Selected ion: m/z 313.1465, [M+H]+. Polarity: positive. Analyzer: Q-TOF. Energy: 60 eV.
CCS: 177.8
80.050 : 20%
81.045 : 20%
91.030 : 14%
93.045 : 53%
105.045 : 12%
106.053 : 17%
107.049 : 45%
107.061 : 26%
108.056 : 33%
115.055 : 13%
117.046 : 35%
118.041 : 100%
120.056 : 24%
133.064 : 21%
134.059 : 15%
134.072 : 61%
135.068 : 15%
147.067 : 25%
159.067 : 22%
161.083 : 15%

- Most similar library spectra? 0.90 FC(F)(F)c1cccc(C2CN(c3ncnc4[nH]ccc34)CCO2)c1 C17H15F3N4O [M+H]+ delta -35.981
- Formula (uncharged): C17H17FN4O
- Can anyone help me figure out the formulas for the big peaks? 133.064 C9H9O+
- What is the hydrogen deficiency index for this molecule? 11
- Structure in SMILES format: Cc1cc(C2CN(c3ncnc4[nH]ccc34)CCO2)ccc1F
